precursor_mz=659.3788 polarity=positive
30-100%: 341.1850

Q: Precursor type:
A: [2M+Na]+
Q: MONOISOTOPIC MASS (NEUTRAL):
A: 318.1943
Q: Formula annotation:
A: C18H26N2O3
Q: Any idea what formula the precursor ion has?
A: C36H52N4NaO6+
Q: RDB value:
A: 7
Q: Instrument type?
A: Bruker timsTOF Pro 2
Q: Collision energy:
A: 60 eV
Q: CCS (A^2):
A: 265.2
